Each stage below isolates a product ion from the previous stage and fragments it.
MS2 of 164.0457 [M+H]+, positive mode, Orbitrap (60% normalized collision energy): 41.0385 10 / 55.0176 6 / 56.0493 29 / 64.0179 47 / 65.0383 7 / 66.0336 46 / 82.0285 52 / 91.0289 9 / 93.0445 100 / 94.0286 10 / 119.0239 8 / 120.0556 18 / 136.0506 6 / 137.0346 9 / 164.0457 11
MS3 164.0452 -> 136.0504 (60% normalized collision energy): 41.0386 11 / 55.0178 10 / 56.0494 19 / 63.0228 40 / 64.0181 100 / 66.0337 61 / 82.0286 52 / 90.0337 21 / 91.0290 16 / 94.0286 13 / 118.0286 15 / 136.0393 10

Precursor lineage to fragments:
C7H6N3O2+ -(CO)-> C6H6N3O+
Formula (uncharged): C7H5N3O2. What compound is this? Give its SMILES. O=C(O)c1cccc2nncn12. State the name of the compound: [1,2,4]TRIAZOLO[4,3-A]PYRIDINE-5-CARBOXYLIC ACID.
